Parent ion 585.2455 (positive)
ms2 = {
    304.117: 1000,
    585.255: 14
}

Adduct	[2M+Na]+
Neutral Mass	281.1277
Formula	C15H15N5O
Rdbe	11
Instrument	Bruker timsTOF Pro 2
Collision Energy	20 eV
Ccs	249.2
